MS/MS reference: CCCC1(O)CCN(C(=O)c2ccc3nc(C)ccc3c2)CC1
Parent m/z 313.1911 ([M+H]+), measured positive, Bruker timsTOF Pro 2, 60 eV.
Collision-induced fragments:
masses: [103.0548,115.0549,128.0503,142.0658,143.0736,144.0810,172.0765,199.0873]
heights: [6,6,15,8,100,59,16,20]
ion: [null,null,"C9H6N+","C10H8N+","C10H9N+","C10H10N+","C11H10NO+","C12H11N2O+"]
